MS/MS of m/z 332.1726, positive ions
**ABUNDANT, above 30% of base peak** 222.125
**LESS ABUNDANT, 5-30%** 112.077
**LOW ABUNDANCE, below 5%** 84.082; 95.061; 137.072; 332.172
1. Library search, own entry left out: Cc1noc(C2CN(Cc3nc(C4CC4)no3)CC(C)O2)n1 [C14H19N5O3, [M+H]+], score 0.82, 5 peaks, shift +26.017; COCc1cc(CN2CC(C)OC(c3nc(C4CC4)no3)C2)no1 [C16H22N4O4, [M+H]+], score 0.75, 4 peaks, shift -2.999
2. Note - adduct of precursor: [M+H]+
3. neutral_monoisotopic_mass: 331.1644
4. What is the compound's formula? C16H21N5O3
5. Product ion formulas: 222.125 C11H16N3O2+; 112.077 C6H10NO+; 95.061 C5H7N2+
6. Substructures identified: tertiary amine, morpholine
7. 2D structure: CC1CN(Cc2nc(C3CC3)no2)CC(c2nc(C3CC3)no2)O1
8. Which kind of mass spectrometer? Bruker timsTOF Pro 2
9. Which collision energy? 20/40/60 eV combined
10. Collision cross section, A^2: 176.4
